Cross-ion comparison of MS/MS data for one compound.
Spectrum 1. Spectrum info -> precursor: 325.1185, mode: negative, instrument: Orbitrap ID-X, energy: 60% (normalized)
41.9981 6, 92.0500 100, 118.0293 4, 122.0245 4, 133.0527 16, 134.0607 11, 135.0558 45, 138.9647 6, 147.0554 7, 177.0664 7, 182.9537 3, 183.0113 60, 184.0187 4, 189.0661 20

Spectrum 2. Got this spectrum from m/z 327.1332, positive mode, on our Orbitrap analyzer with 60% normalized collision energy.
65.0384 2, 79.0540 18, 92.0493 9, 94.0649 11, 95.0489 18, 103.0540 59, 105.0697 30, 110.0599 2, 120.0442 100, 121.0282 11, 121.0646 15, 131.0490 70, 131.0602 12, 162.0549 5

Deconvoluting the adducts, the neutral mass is 326.1258 from 325.1185 as [M-H]-; 326.1259 from 327.1332 as [M+H]+.
1. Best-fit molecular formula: C18H18N2O4
2. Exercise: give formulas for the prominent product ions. from the [M-H]- precursor, 189.0661 C10H9N2O2-; 135.0558 C7H7N2O-; 134.0607 C8H8NO-; 133.0527 C8H7NO-; 92.0500 C6H6N-
3. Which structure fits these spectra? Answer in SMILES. c1cc(NC(C)=O)ccc1C(=O)NCCc1ccc(C(=O)O)cc1
